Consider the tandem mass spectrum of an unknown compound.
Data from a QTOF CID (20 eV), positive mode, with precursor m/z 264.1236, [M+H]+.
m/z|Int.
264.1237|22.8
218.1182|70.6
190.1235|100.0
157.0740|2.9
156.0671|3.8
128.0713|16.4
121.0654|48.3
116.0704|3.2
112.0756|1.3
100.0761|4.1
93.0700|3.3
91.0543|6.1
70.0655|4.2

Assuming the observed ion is [M+H]+, M is 264.1236 - 1.0073 = 263.1163 Da.
Neutral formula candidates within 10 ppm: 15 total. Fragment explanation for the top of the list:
C14H17NO4 +2.1 ppm, 97%
C8H18N5O3P +6.1 ppm, 100%
C12H14FN5O -7.3 ppm, 91%
Equal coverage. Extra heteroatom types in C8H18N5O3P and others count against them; C14H17NO4 stands (+2.1 ppm, RDBE 7).
Peak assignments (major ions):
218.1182 C13H16NO2+, loss of formic acid (or H2O + CO) (CH2O2)
190.1235 C12H16NO+, loss of C2H2O3
128.0713 C6H10NO2+, loss of C8H8O2
121.0654 C8H9O+, loss of C6H9NO3
91.0543 C7H7+, loss of C7H11NO4
Annotation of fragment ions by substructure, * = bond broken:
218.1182 *C1CCCN1C(=O)COc1ccc(C)cc1
128.0713 *OCC(=O)N1CCCC1*
121.0654 *COc1ccc(C)cc1
91.0543 *c1ccc(C)cc1
Identified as Cc1ccc(OCC(=O)N2CCCC2C(=O)O)cc1 (molecular formula C14H17NO4).
